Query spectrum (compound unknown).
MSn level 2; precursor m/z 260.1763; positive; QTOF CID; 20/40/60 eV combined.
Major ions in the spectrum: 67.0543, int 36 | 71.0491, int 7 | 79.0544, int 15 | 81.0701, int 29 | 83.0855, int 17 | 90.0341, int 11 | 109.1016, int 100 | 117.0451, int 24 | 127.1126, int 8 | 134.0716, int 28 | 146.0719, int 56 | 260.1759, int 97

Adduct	[M+H]+
Formula	C15H21N3O
Smiles	C1CC(CNc2ccc(C#N)c(C)n2)CC(C)(C)O1
